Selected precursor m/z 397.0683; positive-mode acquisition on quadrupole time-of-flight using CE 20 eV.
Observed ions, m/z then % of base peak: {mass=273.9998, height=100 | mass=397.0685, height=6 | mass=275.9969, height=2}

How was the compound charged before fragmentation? [M+H]+. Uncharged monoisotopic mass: 396.0601. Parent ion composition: C17H13ClF3N4O2+. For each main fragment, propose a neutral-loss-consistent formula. 273.9998 C10H4ClF3N3O+. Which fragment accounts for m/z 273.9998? C10H4ClF3N3O+. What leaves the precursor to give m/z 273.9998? C7H9NO. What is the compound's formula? C17H12ClF3N4O2. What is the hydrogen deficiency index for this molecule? 12. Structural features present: amide; methoxy; benzene ring; pyridine; pyrazole; trifluoromethyl; aryl chloride. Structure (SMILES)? COc1ccccc1NC(=O)c1cnn(-c2ncccc2Cl)c1C(F)(F)F.
